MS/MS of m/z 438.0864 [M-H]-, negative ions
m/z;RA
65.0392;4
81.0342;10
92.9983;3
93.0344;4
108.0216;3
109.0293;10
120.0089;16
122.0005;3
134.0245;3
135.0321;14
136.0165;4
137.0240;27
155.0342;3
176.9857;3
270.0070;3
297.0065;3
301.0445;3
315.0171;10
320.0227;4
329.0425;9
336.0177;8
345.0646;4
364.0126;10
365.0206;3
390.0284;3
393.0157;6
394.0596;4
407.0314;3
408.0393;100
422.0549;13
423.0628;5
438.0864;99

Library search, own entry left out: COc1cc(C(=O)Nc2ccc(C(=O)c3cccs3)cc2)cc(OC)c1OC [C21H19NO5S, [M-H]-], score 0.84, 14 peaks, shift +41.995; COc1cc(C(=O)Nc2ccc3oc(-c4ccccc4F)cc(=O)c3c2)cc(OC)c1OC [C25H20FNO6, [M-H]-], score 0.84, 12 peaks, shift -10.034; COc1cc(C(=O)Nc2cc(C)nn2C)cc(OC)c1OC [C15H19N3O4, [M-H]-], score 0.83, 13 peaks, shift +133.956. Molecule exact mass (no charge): 439.0935. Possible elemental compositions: C22H18ClN3O5 (+0.4 ppm), C16H10F5N9O (+1.9 ppm), C18H22ClF3NO4P (+2.2 ppm), C17H24Cl2F5NS (+2.3 ppm), C15H20F2N3O8P (-4.4 ppm); 135 CHNOPSFCl formulas within 5 ppm. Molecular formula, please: C22H18ClN3O5. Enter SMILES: COc1cc(C(=O)Nc2ccc(Cl)c(-c3nc4ncccc4o3)c2)cc(OC)c1OC. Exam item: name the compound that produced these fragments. N-(4-chloro-3-[1,3]oxazolo[4,5-b]pyridin-2-ylphenyl)-3,4,5-trimethoxybenzamide. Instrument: Orbitrap ID-X, MSn scans merged into one pseudo-MS2. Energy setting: stepped or merged NCE 20/40/45/60.
